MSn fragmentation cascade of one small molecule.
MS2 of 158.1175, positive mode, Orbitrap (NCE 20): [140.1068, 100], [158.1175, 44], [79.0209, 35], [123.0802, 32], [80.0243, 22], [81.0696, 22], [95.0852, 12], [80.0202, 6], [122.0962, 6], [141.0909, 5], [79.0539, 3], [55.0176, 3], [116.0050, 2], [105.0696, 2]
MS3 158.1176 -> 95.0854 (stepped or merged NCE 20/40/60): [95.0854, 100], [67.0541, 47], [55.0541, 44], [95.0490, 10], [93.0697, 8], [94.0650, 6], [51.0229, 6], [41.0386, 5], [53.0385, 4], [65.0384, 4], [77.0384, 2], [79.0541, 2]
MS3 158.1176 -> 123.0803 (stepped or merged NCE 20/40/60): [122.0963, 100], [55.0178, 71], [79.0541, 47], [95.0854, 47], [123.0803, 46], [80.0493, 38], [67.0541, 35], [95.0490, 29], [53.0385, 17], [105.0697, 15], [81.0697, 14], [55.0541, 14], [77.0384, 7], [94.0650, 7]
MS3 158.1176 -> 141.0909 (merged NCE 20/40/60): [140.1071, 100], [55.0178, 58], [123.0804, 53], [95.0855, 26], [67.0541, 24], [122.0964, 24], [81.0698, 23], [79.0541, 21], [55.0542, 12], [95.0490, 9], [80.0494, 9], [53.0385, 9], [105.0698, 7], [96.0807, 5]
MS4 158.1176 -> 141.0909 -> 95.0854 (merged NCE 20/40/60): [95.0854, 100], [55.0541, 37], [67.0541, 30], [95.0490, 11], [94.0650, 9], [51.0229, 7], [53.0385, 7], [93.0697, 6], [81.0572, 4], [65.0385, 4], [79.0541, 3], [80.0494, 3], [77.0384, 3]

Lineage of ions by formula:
C8H16NO2+ -(CH5NO2)-> C7H11+
C8H16NO2+ -(H5NO)-> C8H11O+
C8H16NO2+ -(H3N)-> C8H13O2+ -(CH2O2)-> C7H11+
ADDUCT: [M+H]+
FORMULA: C8H15NO2
SMILES: NCC1(CC(=O)O)CCCC1
NAME: Gababutin
